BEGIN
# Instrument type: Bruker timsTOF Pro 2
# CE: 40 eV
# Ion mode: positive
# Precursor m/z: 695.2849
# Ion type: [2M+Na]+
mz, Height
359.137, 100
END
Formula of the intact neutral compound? C20H20N2O3. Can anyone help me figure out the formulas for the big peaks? 359.137 C20H20N2NaO3+. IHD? 12.
